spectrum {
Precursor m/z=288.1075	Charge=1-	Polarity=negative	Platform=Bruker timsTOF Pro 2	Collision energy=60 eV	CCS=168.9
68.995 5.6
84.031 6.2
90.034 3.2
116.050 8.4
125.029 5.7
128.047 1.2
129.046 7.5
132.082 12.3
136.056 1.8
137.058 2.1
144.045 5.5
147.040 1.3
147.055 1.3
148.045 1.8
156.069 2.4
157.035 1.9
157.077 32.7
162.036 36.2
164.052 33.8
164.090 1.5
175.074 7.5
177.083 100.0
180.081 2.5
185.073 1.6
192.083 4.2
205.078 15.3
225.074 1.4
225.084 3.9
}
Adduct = [M-H]-
Candidate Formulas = C11H14F3N5O (-0.9 ppm), C9H20FNO8 (-8.7 ppm), C13H15N5O3 (-9.4 ppm); 28 CHNOPSFCl formulas within 10 ppm
Formula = C11H14F3N5O
Fragments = 175.074 C9H10F3-; 132.082 C9H10N-; 84.031 CH2N5-; 68.995 CF3-
Smiles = O=C(Nc1nnn[nH]1)C1C2CCC(CC2)C1C(F)(F)F
Name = rac-(2R,3R)-N-(1H-1,2,3,4-tetrazol-5-yl)-3-(trifluoromethyl)bicyclo[2.2.2]octane-2-carboxamide
